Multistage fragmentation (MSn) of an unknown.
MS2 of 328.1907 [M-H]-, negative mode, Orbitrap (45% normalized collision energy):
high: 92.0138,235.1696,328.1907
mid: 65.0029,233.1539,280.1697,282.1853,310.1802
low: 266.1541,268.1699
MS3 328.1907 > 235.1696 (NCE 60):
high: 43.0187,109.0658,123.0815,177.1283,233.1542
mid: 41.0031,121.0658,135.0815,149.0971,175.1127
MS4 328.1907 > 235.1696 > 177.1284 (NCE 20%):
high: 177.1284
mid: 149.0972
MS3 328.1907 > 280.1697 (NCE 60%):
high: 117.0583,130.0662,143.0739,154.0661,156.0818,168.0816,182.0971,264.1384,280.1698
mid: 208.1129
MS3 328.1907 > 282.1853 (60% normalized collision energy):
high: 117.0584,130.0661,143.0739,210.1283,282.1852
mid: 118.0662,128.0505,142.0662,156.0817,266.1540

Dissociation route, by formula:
C20H26NO3- -(C5H3NO)-> C15H23O2- -(C3H6O)-> C12H17O-
C20H26NO3- -(CH4O2)-> C19H22NO-
C20H26NO3- -(CH2O2)-> C19H24NO-
FORMULA	C20H27NO3
NAME	Trilostane
SMILES	CC12CCC3C(CCC45OC4C(O)=C(C#N)CC35C)C1CCC2O
